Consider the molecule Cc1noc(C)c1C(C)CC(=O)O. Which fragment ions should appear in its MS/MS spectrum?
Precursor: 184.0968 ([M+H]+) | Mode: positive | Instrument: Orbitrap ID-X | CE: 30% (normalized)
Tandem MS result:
```text
m=43.018 h=462 (C2H3O+)
m=79.054 h=98
m=82.065 h=150 (C5H8N+)
m=96.080 h=220 (C6H10N+)
m=97.064 h=196
m=98.060 h=196 (C5H8NO+)
m=124.075 h=1000 (C7H10NO+)
m=184.097 h=583 (C9H14NO3+)
```
